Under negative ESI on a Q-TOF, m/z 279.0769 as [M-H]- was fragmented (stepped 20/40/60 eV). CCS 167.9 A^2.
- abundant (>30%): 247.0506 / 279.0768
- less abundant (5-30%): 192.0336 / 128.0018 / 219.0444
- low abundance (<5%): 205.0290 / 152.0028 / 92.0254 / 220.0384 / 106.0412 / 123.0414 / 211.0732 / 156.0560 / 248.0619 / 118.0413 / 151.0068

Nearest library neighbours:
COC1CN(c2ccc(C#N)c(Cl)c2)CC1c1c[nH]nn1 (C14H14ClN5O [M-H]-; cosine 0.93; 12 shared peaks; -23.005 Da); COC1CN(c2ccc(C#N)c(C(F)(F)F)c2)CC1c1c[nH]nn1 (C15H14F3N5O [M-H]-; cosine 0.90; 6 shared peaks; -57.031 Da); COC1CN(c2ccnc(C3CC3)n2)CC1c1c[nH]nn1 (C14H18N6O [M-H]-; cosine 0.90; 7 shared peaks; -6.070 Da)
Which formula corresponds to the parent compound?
C11H13ClN6O
Which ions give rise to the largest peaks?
247.0506 C10H8ClN6-, 192.0336 C9H7ClN3-, 128.0018 C4H3ClN3-
Key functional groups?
methoxy; pyrrolidine; pyrimidine; aryl chloride
Write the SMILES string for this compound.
COC1CN(c2ncc(Cl)cn2)CC1c1c[nH]nn1
